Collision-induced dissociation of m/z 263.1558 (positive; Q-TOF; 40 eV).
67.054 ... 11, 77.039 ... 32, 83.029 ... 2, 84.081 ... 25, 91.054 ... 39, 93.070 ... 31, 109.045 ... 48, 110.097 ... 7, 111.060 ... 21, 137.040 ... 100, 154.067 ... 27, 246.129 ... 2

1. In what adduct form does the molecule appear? [M+H]+
2. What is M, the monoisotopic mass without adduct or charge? 262.1481
3. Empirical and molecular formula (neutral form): C15H19FN2O
4. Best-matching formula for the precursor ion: C15H20FN2O+
5. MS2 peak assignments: 137.040 C8H6FO+, 109.045 C7H6F+, 91.054 C7H7+
6. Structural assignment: O=C(NC1CC2CCC(C1)N2)c1cc(F)ccc1C
